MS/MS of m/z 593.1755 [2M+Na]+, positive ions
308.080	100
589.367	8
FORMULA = C15H15N3OS
PRECURSOR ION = C30H30N6NaO2S2+
SMILES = C#CCNC(=O)NCc1sc(-c2ccccc2)nc1C
INSTRUMENT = Bruker timsTOF Pro 2
COLLISION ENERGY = 20/40/60 eV combined
CCS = 227.4
